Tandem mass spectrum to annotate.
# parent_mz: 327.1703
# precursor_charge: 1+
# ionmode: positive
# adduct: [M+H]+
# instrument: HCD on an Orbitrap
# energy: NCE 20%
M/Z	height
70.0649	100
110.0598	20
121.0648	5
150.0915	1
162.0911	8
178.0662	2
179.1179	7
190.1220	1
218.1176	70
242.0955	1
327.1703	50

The [M+H]+ assignment implies a neutral mass of 327.1703 - 1.0073 = 326.1630 Da.
Formula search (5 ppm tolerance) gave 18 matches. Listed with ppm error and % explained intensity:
C19H22N2O3 -0.1 ppm, 98%
C16H23FN2O4 -3.6 ppm, 100%
C12H19FN8O2 +4.7 ppm, 99%
Rather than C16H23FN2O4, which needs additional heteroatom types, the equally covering C19H22N2O3 is selected (-0.1 ppm, RDBE 10).
What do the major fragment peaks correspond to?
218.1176 C13H16NO2+, loss of C6H7NO
179.1179 C10H15N2O+, loss of C9H8O2
162.0911 C10H12NO+, loss of C9H11NO2
121.0648 C8H9O+, loss of C11H14N2O2; methoxybenzyl
110.0598 C6H8NO+, loss of C13H15NO2
70.0649 C4H8N+, loss of C15H15NO3; pyrrolinium (proline/pyrrolidine immonium)
Observed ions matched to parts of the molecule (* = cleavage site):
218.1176 *C1CCN(C(=O)Cc2ccc(OC)cc2)C1
179.1179 *N1CCC(Oc2ccc(C)cn2)C1
162.0911 *CCC(C*)Oc1ccc(C)cn1
121.0648 *Cc1ccc(OC)cc1
These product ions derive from COc1ccc(CC(=O)N2CCC(Oc3ccc(C)cn3)C2)cc1, molecular formula C19H22N2O3.
